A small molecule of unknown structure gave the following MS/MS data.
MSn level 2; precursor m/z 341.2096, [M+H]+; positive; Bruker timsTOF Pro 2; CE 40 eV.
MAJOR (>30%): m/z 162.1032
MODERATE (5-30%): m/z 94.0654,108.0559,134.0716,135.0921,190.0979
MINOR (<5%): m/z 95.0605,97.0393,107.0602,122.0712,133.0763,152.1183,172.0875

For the [M+H]+ case the neutral comes to 341.2096 - 1.0073 = 340.2023 Da.
33 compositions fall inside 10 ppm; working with C18H24N6O (+3.4 ppm; RDBE 10).
Can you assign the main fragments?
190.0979 C10H12N3O+, loss of C8H13N3
162.1032 C9H12N3+, loss of C9H13N3O
135.0921 C8H11N2+, loss of C10H14N4O
134.0716 C7H8N3+, loss of C11H17N3O
108.0559 C5H6N3+, loss of C13H19N3O
What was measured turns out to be Cn1cc(C2CCCN2C(=O)C2CCCN(c3cnccn3)C2)cn1, i.e. C18H24N6O.
